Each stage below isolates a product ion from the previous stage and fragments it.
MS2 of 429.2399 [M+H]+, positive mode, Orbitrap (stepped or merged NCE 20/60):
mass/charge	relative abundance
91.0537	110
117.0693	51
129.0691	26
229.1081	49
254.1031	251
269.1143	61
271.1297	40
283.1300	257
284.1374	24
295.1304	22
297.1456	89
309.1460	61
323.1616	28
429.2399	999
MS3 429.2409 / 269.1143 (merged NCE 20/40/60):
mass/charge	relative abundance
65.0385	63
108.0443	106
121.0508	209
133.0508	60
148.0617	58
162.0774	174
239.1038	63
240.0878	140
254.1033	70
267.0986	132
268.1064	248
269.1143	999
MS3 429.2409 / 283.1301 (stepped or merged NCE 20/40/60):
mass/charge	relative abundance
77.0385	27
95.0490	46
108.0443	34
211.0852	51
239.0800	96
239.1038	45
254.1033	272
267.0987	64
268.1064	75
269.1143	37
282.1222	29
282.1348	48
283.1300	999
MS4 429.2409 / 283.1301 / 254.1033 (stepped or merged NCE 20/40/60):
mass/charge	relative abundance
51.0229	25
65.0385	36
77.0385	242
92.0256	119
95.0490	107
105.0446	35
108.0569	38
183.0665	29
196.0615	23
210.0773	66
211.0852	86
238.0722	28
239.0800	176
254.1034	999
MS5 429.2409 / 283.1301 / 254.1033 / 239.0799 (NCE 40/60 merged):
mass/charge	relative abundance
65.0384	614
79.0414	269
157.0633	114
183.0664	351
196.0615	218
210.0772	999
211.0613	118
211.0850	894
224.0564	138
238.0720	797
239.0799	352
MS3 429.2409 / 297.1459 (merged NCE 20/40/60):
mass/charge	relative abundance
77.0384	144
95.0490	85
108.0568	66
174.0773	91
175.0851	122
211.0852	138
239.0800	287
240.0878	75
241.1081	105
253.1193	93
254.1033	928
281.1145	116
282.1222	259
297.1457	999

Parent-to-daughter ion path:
C25H29N6O+, minus C12H16 gives C13H13N6O+
C25H29N6O+, minus C11H14 gives C14H15N6O+, minus CH3N gives C13H12N5O+, minus CH3 gives C12H9N5O+
C25H29N6O+, minus C10H12 gives C15H17N6O+
1. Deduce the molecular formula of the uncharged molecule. C25H28N6O
2. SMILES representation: COc1ccc(Nc2nc(N3CCC(Cc4ccccc4)CC3)nc3c2cnn3C)cc1
